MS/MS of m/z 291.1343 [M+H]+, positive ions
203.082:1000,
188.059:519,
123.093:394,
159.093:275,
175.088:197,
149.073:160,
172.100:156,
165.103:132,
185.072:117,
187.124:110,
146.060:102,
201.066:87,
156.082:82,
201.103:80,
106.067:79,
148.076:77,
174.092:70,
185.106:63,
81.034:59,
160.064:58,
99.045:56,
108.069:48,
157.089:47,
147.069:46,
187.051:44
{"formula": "C15H18N2O4", "groups": "carboxylic acid, amide, benzene ring", "smiles": "CC(=O)N(C)c1cccc(NC(=O)C2(C(=O)O)CCC2)c1", "name": "1-{[3-(N-methylacetamido)phenyl]carbamoyl}cyclobutane-1-carboxylic acid", "instrument": "Bruker timsTOF Pro 2", "collision_energy": "40 eV", "ccs": "176.2"}
